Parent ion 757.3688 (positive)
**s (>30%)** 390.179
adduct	[2M+Na]+
formula	C21H25N3O3
fragments	390.179 C21H25N3NaO3+
instrument	Bruker timsTOF Pro 2
collision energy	20/40/60 eV combined
ccs	282.0
